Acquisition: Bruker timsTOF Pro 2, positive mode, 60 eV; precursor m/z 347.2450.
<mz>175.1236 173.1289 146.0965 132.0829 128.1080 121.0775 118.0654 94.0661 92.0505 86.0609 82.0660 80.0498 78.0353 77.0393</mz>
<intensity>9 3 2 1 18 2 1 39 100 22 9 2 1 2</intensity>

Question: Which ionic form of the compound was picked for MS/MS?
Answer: [M+H]+
Question: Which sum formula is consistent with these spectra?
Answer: C19H30N4O2
Question: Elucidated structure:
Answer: CC(C)N1CCOC(C(=O)NC2CCN(Cc3cccnc3)CC2)C1
Question: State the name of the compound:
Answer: 4-(propan-2-yl)-N-{1-[(pyridin-3-yl)methyl]piperidin-4-yl}morpholine-2-carboxamide
